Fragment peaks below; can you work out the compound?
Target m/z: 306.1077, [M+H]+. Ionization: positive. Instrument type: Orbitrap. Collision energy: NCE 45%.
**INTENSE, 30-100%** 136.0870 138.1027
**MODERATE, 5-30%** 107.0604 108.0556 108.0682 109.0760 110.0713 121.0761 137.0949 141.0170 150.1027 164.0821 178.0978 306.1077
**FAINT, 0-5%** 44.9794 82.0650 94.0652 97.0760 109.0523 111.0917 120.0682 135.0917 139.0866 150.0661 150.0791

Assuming [M+H]+, what neutral mass results? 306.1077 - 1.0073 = 305.1004 Da.
Accurate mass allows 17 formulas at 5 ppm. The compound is C15H16FN3OS (+2.0 ppm, 9 rings plus double bonds).
Breaking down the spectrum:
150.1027 C8H12N3+, loss of C7H5FOS
141.0170 C7H6FS+, loss of C8H11N3O
138.1027 C7H12N3+, loss of C8H5FOS
136.0870 C7H10N3+, loss of C8H7FOS
121.0761 C7H9N2+, loss of C8H8FNOS
109.0760 C6H9N2+, loss of C9H8FNOS
107.0604 C6H7N2+, loss of C9H10FNOS
Structural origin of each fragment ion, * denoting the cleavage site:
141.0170 *CSc1ccc(F)cc1
138.1027 *Nc1c2c(nn1C)CCC2
136.0870 *Nc1c2c(nn1C)CCC2
121.0761 *c1c2c(nn1C)CCC2
The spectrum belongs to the C15H16FN3OS compound Cn1nc2c(c1NC(=O)CSc1ccc(F)cc1)CCC2.
